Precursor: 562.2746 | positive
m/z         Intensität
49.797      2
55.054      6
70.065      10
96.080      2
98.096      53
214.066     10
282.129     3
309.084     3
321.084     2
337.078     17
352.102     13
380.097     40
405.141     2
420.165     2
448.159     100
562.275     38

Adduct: [M+H]+
Neutral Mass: 561.2675
Formula: C27H34F3N7O3
Class: Organoheterocyclic compounds / Pyrimidodiazepines
Smiles: COc1cc(C(=O)NC2CCN(C)CC2)c(F)cc1Nc1ncc2c(n1)N(C1CCCC1)CC(F)(F)C(=O)N2C
Instrument: Orbitrap ID-X
Collision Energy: stepped or merged NCE 20/45/60
